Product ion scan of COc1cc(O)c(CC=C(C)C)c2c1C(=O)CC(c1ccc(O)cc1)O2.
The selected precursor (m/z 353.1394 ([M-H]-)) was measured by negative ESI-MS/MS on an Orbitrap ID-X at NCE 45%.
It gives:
strong (>30%): 119.0495
medium (5-30%): 133.0650 165.0911 189.0910 218.0573 233.0807
weak (<5%): 97.0286 159.0807 163.0028 173.0598 175.0029 190.0624 285.1124
